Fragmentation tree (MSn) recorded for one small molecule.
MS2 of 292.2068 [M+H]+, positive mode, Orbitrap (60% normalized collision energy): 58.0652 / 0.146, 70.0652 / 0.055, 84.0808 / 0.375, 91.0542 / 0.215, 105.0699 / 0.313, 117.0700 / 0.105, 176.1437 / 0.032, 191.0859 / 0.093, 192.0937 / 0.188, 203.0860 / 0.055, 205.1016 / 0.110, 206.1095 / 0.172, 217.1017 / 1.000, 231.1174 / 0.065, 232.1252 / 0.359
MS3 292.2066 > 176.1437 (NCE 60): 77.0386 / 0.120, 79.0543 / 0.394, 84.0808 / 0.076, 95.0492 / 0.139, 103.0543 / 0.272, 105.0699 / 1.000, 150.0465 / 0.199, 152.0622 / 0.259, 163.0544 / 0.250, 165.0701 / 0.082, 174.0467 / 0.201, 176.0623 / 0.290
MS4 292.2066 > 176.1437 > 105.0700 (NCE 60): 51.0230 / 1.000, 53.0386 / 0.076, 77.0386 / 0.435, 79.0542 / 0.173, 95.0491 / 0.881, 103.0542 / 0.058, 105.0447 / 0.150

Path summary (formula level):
C21H26N+ -(C9H8)-> C12H18N+ -(C4H9N)-> C8H9+
formula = C21H25N
class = Benzenoids / Anthracenes
smiles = CN(C)CCC=C1c2ccccc2C(C)(C)c2ccccc21
name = Melitracen
